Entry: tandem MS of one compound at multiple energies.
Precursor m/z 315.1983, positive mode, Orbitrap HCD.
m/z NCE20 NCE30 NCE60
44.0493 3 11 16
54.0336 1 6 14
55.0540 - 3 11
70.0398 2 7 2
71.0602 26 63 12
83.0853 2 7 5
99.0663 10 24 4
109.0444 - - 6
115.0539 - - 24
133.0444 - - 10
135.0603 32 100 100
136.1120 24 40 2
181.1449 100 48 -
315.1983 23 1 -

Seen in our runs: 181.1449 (C9H17N4+) tops the low-energy scan, 135.0603 (C9H8F+) tops the high-energy scan.
Name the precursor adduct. [M+H]+
MS2 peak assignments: 181.1449 C9H17N4+; 135.0603 C9H8F+; 133.0444 C9H6F+; 115.0539 C9H7+; 99.0663 C3H7N4+; 55.0540 C4H7+; 54.0336 C3H4N+; 44.0493 C2H6N+
Elemental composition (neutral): C18H23FN4
Assigned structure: Fc1cccc2c1CCC2n1cc(CNC2CCCCC2)nn1
